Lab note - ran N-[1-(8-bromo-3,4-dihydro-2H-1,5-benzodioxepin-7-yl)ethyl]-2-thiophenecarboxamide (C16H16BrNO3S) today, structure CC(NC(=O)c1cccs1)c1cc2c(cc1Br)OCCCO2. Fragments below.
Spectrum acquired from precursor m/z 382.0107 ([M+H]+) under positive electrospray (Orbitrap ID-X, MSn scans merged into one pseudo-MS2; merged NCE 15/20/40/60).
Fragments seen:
> 30 % at m/z 110.9898 / 147.0439 / 255.0013.
5–30 % at m/z 118.0412 / 148.0517 / 154.0320 / 176.0831 / 226.9701.
